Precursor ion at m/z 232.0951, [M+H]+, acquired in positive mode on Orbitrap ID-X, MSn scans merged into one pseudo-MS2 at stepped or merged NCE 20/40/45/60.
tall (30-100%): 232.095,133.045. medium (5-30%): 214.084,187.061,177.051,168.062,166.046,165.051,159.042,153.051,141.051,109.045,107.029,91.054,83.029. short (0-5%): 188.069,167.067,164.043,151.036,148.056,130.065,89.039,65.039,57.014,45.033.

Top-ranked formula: C11H12F3NO
Diagnostic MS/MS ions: 91.054 = benzyl/tropylium
Molecule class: Organoheterocyclic compounds > Oxazinanes > Morpholines
2D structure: FC(F)(F)c1cccc(C2CNCCO2)c1
Name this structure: Flumexadol
